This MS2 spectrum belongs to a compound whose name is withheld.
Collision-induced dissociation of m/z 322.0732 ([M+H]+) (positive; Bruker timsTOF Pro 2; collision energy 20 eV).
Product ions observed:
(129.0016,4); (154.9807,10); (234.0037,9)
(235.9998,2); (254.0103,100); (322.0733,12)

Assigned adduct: [M+H]+. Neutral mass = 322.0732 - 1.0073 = 321.0659 Da.
67 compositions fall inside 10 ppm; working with C13H14F3NO3S (+4.0 ppm; RDBE 6).
Main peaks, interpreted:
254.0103 C8H7F3NO3S+, loss of C5H8
234.0037 C8H6F2NO3S+, loss of C5H9F
154.9807 C6H3O3S+, loss of C7H12F3N
Hit: 5-[(cyclobutylmethyl)(2,2,2-trifluoroethyl)carbamoyl]thiophene-2-carboxylic acid, C13H14F3NO3S, O=C(O)c1ccc(C(=O)N(CC2CCC2)CC(F)(F)F)s1
